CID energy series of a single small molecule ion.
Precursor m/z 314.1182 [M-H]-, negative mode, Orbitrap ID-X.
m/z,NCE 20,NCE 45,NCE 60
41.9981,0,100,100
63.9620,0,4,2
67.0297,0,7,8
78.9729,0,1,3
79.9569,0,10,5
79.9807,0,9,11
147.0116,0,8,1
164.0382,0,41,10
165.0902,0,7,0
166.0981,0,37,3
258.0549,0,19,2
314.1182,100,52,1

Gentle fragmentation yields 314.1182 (C13H20N3O4S-) as the main ion, while stronger fragmentation makes 41.9981 (CNO-) the main ion.
Propose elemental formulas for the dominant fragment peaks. 258.0549 C9H12N3O4S-; 166.0981 C8H12N3O-; 164.0382 C5H10NO3S-; 79.9807 H2NO2S-; 41.9981 CNO-. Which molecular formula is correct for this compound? C13H21N3O4S. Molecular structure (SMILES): CC(C)(C)n1cc(C(=O)NS(=O)(=O)C2CCCOC2)cn1.
